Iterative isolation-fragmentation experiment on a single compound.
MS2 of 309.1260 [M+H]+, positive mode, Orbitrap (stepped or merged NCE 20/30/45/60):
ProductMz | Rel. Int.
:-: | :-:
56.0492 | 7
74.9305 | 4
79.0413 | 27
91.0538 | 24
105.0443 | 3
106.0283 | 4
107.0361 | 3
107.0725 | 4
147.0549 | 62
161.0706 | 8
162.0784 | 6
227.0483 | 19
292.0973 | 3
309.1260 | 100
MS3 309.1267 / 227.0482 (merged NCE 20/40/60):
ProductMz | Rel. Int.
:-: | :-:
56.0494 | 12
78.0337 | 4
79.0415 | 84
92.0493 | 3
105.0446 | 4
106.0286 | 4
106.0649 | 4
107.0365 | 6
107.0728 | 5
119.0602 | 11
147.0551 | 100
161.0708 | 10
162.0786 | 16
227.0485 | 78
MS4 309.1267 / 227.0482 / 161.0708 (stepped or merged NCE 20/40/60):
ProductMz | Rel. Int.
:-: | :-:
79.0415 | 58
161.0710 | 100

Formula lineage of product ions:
C15H21N2O3S+, minus C6H10 gives C9H11N2O3S+, minus H2O2S gives C9H9N2O+
- What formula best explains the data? C15H20N2O3S
- Structure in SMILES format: O=C(c1cccnc1)N1CC(S(=O)(=O)C2CCCCC2)C1
